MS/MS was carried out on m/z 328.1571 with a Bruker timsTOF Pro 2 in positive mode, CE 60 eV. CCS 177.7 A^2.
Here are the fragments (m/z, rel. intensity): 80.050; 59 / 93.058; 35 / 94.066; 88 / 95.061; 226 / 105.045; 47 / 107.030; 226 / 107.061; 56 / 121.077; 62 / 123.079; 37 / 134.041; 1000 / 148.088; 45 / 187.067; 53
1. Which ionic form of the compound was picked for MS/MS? [M+H]+
2. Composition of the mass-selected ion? C17H19FN5O+
3. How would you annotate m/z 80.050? C5H6N+
4. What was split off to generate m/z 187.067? C6H11N3O
5. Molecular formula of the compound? C17H18FN5O
6. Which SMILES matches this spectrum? Cn1cc(C2CN(Cc3cc(F)ccc3C#N)CC2C(N)=O)cn1
